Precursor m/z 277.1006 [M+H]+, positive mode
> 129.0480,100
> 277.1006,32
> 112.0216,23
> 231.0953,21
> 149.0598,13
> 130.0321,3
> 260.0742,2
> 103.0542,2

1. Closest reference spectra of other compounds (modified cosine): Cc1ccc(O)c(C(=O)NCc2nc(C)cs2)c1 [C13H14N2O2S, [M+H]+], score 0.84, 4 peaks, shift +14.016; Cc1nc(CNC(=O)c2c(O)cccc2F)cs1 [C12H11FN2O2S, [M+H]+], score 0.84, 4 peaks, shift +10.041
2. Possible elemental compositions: C8H15F3N2O5 (+0.1 ppm), C14H16N2O2S (+0.3 ppm), C13H18ClFO3 (+1.7 ppm); 19 CHNOPSFCl formulas within 5 ppm
3. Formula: C14H16N2O2S
4. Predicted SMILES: Cc1nc(CNC(C)(C(=O)O)c2ccccc2)cs1
5. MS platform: Orbitrap ID-X
6. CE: 15% (normalized)
